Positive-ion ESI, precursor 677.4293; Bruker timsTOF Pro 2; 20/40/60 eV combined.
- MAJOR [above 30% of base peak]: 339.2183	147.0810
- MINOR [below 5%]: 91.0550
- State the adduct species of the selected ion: [2M+H]+
- What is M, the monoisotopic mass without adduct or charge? 338.2107
- MolecularFormula: C20H26N4O
- What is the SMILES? Cc1cnc(C)c(N2CCN(C(=O)c3ccc(C(C)C)cc3)CC2)n1
